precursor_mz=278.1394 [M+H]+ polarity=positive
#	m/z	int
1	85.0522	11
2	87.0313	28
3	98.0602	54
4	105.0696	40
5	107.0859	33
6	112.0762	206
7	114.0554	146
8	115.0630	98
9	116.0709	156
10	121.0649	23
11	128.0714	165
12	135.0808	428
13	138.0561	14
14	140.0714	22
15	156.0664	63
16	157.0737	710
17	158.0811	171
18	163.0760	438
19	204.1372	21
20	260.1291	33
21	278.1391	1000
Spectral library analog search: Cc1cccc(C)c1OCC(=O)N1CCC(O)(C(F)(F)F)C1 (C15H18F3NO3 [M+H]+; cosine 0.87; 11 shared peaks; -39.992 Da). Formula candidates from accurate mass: C15H19NO4 (+2.6 ppm), C9H20N5O3P (+6.3 ppm), C13H16FN5O (-6.4 ppm), C10H19F4NO3 (+7.3 ppm); 16 CHNOPSFCl formulas within 10 ppm. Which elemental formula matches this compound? C15H19NO4. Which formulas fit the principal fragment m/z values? 163.0760 C10H11O2+; 157.0737 C7H11NO3+; 135.0808 C9H11O+. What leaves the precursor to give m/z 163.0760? C5H9NO2. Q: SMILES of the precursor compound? Cc1cccc(C)c1OCC(=O)N1CCC(C(=O)O)C1. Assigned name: 1-[2-(2,6-dimethylphenoxy)acetyl]pyrrolidine-3-carboxylic acid. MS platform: Bruker timsTOF Pro 2. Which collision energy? 20 eV. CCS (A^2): 166.0.
